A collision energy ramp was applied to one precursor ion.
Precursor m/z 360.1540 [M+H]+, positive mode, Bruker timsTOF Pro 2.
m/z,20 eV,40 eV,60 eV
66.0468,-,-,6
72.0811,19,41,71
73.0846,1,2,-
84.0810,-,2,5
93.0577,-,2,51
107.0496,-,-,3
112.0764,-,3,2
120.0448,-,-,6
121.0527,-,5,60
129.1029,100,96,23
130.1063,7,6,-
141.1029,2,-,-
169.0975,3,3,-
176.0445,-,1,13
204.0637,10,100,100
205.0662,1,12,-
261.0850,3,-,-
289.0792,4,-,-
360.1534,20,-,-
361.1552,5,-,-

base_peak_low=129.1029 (C6H13N2O+); base_peak_high=204.0637 (C9H9F3NO+)
Base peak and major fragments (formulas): 204.0637 C9H9F3NO+, 129.1029 C6H13N2O+, 121.0527 C7H7NO+, 93.0577 C6H7N+, 72.0811 C4H10N+
Composition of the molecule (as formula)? C16H20F3N3O3
Structure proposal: c1cc(NCC(=O)NCC(=O)N2CCCC2)cc(OCC(F)(F)F)c1
